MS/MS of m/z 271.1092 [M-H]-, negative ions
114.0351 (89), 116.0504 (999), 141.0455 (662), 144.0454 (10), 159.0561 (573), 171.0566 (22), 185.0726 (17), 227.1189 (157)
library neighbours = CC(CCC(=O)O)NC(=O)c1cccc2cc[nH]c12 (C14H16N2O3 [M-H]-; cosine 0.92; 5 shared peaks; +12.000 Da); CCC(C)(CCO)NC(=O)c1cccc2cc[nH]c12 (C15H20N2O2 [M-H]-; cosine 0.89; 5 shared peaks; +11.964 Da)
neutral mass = 272.1161
formula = C15H16N2O3
precursor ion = C15H15N2O3-
fragments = 159.0561 C9H7N2O-, 141.0455 C9H5N2-, 116.0504 C8H6N-
name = 2-[1-(1H-indole-7-carbonyl)pyrrolidin-2-yl]acetic acid
smiles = c12[nH]ccc1cccc2C(=O)N1CCCC1CC(=O)O
instrument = Bruker timsTOF Pro 2
collision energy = 40 eV
ccs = 162.3
